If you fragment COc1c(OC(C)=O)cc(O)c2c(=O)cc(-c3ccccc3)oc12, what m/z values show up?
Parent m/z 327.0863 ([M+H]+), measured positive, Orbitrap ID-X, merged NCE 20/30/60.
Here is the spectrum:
{"mzs": [168.0051,186.0156,270.0520,285.0756,327.0862],
 "intensities": [61,65,839,1000,88],
 "label": ["","","C15H10O5+","C16H13O5+","C18H15O6+"]}
